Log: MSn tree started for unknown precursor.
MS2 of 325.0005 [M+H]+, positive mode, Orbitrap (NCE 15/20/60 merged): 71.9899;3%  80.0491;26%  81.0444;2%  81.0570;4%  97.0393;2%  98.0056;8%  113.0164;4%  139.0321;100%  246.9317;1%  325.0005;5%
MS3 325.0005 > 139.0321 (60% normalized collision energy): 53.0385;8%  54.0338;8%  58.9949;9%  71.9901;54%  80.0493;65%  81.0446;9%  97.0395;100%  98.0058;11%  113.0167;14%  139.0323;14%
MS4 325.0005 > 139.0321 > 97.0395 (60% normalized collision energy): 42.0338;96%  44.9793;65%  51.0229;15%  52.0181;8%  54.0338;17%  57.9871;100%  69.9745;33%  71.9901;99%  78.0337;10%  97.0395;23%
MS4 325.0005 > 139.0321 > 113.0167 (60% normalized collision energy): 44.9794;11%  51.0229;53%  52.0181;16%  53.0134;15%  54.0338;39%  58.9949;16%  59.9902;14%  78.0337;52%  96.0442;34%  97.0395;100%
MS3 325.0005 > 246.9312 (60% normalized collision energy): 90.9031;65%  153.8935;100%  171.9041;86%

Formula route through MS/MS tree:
C13H14BrN2OS+ -(C7H7BrO)-> C6H7N2S+ -(C2H2)-> C4H5N2S+
Formula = C13H13BrN2OS
Smiles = C(COc1ccc(C)cc1Br)Sc1ncccn1
